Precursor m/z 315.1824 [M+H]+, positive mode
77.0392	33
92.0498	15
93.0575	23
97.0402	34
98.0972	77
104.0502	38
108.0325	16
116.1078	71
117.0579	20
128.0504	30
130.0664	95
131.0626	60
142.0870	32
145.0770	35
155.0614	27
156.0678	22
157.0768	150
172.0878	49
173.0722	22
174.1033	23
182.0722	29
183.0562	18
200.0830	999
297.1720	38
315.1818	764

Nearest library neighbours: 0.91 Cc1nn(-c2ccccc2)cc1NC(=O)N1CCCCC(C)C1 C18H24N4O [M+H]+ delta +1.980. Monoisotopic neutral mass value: 314.1743. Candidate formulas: C14H23FN4O3 (-0.9 ppm), C8H24FN8O2P (+2.3 ppm), C17H22N4O2 (+2.7 ppm), C12H28FN2O4P (-6.2 ppm), C13H28ClFN2O3 (-6.8 ppm); 27 CHNOPSFCl formulas within 10 ppm. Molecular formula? C17H22N4O2. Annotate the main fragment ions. 297.1720 C17H21N4O+; 200.0830 C11H10N3O+; 172.0878 C10H10N3+; 157.0768 C10H9N2+; 145.0770 C9H9N2+; 116.1078 C6H14NO+; 104.0502 C7H6N+; 98.0972 C6H12N+. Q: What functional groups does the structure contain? alcohol; urea; benzene ring; pyrazole. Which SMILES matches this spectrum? c1(C)nn(-c2ccccc2)cc1NC(=O)N1CCCC(O)CC1. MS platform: Bruker timsTOF Pro 2. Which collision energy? 20/40/60 eV combined. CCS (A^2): 182.6.
